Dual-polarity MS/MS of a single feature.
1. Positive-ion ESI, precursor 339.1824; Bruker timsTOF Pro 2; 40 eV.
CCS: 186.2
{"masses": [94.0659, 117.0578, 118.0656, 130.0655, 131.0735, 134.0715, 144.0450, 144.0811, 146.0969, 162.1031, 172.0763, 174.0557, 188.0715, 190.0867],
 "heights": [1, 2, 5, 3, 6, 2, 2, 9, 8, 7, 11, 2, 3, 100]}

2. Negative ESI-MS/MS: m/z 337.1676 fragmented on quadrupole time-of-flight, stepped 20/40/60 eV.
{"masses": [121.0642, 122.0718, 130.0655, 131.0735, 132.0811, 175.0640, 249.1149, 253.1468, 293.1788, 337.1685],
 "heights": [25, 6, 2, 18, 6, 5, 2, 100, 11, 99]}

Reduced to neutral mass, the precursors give 338.1751 from 339.1824 as [M+H]+; 338.1749 from 337.1676 as [M-H]-.
Formula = C19H22N4O2
Fragments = from the [M-H]- precursor, 293.1788 C18H21N4-; 253.1468 C15H17N4-; 132.0811 C9H10N-; 131.0735 C9H9N-; 121.0642 C8H9O-
Smiles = O=C(O)c1cccc2c1CCCN2Cc1nnc(C2CC2)n1C1CC1
